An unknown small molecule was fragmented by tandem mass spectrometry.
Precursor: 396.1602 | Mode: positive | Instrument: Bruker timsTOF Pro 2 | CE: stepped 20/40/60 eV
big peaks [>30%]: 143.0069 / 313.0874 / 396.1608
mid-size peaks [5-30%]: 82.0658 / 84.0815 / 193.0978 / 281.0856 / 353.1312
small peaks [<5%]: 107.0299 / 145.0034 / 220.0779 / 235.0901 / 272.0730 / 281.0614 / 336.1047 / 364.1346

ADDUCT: [M+H]+
NEUTRAL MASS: 395.1524
FORMULA: C18H23ClFN5O2
RDBE: 9
SMILES: COCCN(Cc1ccc(F)cc1Cl)C(=O)c1cn(C2CCNCC2)nn1
NAME: N-[(2-chloro-4-fluorophenyl)methyl]-N-(2-methoxyethyl)-1-(piperidin-4-yl)-1H-1,2,3-triazole-4-carboxamide
